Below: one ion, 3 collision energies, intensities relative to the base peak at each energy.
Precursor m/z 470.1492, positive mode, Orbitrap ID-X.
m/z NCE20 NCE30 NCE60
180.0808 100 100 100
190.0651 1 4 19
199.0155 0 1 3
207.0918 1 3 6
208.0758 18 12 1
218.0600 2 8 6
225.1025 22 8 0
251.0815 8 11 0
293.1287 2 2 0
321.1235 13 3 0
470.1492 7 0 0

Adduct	[M+H]+
Fragments	321.1235 C19H17N2O3+, 251.0815 C15H11N2O2+, 225.1025 C14H13N2O+, 208.0758 C14H10NO+, 190.0651 C14H8N+, 180.0808 C13H10N+
Formula	C22H20F5N3O3
Class	Dibenzazepines
Smiles	CC(C)(C(=O)NCC(F)(F)C(F)(F)F)C(=O)NC1C(=O)Nc2ccccc2-c2ccccc21
